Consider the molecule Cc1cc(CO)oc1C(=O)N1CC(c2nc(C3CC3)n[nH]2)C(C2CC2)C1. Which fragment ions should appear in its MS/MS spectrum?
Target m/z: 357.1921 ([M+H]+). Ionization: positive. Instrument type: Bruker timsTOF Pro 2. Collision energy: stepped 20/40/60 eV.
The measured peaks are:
#m/z  Rel. Int.  Ion
83.050  153  C5H7O+
95.050  91  C6H7O+
108.081  45  C7H10N+
110.072  53  C5H8N3+
123.045  74  C7H7O2+
123.080  45  C8H11O+
136.088  58  C7H10N3+
139.040  1000  C7H7O3+
160.088  39  C9H10N3+
174.103  44  C10H12N3+
188.119  209  C11H14N3+
190.134  44  C11H16N3+
200.119  35  C12H14N3+
202.135  148  C12H16N3+
216.114  149  C12H14N3O+
217.146  138  C12H17N4+
245.140  814  C13H17N4O+
311.187  132  C18H23N4O+
339.182  849  C19H23N4O2+
357.193  766  C19H25N4O3+
CCS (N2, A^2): 187.5
